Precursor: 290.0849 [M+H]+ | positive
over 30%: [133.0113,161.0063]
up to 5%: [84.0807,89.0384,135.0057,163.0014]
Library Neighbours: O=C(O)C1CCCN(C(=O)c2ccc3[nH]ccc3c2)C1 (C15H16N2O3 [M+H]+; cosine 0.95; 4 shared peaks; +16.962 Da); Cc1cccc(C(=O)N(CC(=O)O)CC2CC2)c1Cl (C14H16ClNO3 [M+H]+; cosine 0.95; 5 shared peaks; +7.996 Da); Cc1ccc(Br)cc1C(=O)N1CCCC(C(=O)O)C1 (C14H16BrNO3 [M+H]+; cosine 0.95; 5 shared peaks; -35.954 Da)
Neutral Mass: 289.0773
Candidate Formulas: C15H15NO3S (+1.2 ppm), C8H21ClN3O2PS (-1.5 ppm), C13H17F2NS2 (+2.0 ppm), C9H18Cl2FN3O2 (+5.6 ppm); 38 CHNOPSFCl formulas within 10 ppm
Formula: C15H15NO3S
Smiles: O=C(NC1(C(=O)O)CCCC1)c1ccc2sccc2c1
Instrument: Bruker timsTOF Pro 2
Collision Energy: 40 eV
Ccs: 164.9
